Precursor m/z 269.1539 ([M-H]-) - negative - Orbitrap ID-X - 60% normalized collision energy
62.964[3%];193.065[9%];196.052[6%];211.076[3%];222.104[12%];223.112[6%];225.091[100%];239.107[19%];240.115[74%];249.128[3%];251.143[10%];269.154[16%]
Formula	C18H22O2
Fragments	251.143 C18H19O-, 240.115 C16H16O2-, 239.107 C16H15O2-, 225.091 C15H13O2-, 222.104 C16H14O-
Neutral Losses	H2O (water) to 251.143
Class	Benzenoids > Benzene and substituted derivatives
Smiles	CCCc1ccc(O)c(-c2cc(CCC)ccc2O)c1
Name	Tetrahydromagnolol
